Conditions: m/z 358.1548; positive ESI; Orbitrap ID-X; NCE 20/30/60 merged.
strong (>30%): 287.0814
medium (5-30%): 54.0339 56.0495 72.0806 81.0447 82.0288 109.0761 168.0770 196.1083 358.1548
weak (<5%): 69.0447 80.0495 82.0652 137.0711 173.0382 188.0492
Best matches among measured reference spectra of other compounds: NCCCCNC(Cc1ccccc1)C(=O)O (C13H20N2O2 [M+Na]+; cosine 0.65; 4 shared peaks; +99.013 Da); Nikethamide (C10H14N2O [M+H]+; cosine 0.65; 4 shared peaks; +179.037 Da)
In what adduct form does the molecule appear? [M+H]+
Possible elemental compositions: C14H23N5O4S (+1.3 ppm), C15H24F4NO2P (-1.6 ppm), C16H24ClF4NO (-2.0 ppm); 35 CHNOPSFCl formulas within 5 ppm
Provide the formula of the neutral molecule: C14H23N5O4S
In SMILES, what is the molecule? C1CC(NS(=O)(=O)N2CCCC2)CN1c1cc(=O)n(C)c(=O)n1C
